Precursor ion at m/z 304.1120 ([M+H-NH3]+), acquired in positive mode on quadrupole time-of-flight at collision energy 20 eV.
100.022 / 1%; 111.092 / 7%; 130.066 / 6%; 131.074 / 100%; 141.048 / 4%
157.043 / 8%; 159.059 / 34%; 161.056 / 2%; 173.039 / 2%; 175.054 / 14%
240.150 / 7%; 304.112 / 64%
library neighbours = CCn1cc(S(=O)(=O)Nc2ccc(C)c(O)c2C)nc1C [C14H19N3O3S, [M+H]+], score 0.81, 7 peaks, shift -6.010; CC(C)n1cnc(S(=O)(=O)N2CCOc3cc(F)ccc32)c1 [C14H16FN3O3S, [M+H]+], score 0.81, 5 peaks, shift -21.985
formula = C15H20N4O2S
precursor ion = C15H18N3O2S+
fragments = 157.043 C6H9N2OS+, 131.074 C9H9N+, 130.066 C9H8N+, 111.092 C6H11N2+
smiles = CCn1cc(S(=O)(=O)NC2Cc3ccccc3C2N)nc1C
